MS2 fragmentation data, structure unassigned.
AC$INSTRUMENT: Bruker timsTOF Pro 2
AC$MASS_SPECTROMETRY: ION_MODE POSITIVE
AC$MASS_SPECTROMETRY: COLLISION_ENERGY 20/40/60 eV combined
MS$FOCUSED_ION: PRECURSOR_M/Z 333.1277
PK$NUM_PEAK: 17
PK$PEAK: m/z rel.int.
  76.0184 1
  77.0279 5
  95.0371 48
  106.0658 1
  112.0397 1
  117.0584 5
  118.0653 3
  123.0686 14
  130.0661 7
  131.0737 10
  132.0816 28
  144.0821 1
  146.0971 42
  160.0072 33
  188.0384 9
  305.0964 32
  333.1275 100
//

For [M+H]+ the neutral molecule weighs 333.1277 - 1.0073 = 332.1204.
Taking C17H20N2O3S from the 72 candidates at 10 ppm (+2.9 ppm error, RDBE 9).
Annotated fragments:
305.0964 C15H17N2O3S+, loss of ethylene (C2H4)
160.0072 C5H6NO3S+, loss of C12H15N
146.0971 C10H12N+, loss of C7H9NO3S
132.0816 C9H10N+, loss of C8H11NO3S
95.0371 C5H5NO+, loss of C12H16NO2S
Portions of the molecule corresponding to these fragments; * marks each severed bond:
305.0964 *Oc1ccc(S(=O)(=O)N2CCC(C)c3ccccc32)cn1
160.0072 *Oc1ccc(S(*)(=O)=O)cn1
146.0971 *N1CCC(C)c2ccccc21
132.0816 *C1CCN(*)c2ccccc21
Confirmed: CCOc1ccc(S(=O)(=O)N2CCC(C)c3ccccc32)cn1 (C17H20N2O3S).
